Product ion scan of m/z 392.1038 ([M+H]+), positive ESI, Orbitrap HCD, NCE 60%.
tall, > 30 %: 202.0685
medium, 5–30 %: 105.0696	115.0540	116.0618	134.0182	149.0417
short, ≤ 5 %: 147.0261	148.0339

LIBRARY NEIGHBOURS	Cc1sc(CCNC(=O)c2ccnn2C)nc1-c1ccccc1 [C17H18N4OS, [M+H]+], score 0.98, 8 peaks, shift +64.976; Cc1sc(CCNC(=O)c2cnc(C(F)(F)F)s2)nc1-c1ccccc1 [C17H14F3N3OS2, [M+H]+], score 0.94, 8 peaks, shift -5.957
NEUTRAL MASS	391.0966
CANDIDATE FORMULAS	C19H16F3N3OS (-0.2 ppm), C15H23FN3O2PS2 (+3.0 ppm), C17H21F3NO2PS (-4.5 ppm), C16H24Cl2N3O2P (-4.6 ppm); 82 CHNOPSFCl formulas within 5 ppm
FORMULA	C19H16F3N3OS
FRAGMENTS	202.0685 C12H12NS+
GROUPS	amide, benzene ring, pyridine, thiazole, trifluoromethyl
SMILES	Cc1sc(CCNC(=O)c2ccc(C(F)(F)F)nc2)nc1-c1ccccc1
